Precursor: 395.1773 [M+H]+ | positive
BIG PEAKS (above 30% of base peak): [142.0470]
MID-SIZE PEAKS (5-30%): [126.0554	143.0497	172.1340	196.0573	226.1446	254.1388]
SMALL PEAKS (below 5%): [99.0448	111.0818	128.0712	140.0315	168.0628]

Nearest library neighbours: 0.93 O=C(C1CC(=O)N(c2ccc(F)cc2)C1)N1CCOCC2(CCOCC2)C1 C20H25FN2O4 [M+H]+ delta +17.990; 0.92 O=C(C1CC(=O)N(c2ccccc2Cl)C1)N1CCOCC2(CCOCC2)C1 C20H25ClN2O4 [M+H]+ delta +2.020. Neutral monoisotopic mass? 394.1704. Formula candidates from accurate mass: C20H24F2N2O4 (-1.0 ppm), C15H24F6N2O3 (+2.3 ppm), C21H25F3N2S (+2.5 ppm), C13H29F3N4O2S2 (+4.1 ppm), C18H21F3N6O (-7.3 ppm); 108 CHNOPSFCl formulas within 10 ppm. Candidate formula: C20H24F2N2O4. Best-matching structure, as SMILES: c1(N2CC(C(=O)N3CCOCC4(CCOCC4)C3)CC2=O)c(F)cccc1F. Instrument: Bruker timsTOF Pro 2. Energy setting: 40 eV. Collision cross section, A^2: 190.1.
